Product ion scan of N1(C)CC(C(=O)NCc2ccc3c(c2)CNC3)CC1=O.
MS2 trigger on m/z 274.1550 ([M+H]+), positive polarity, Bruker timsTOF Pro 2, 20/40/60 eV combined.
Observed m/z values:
77.039 [2] C6H5+
79.054 [3]
89.039 [2] C7H5+
90.047 [4] C7H6+
93.058 [3]
103.055 [2] C8H7+
105.070 [11] C8H9+
115.055 [6] C9H7+
117.058 [70] C8H7N+
130.065 [9] C9H8N+
131.073 [15] C9H9N+
132.081 [100] C9H10N+
231.113 [7] C13H15N2O2+
274.155 [71] C15H20N3O2+
